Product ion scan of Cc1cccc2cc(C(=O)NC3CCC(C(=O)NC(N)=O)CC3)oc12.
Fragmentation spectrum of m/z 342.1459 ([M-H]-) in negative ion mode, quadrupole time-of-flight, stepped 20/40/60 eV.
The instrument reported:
{"peaks": {"124.0769": 0.24, "131.0502": 0.40, "167.0819": 0.10, "174.0565": 0.03, "299.1412": 1.00, "342.1467": 0.15}}
Ion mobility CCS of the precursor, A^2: 198.0
